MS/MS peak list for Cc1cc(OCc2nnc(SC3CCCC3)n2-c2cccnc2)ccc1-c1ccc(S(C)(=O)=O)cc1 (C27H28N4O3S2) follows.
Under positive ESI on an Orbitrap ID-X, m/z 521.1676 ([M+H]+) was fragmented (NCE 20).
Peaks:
521.167(0.593)
453.105(1.000)
260.109(0.178)
259.101(0.324)
192.046(0.072)
191.039(0.917)
133.063(0.022)
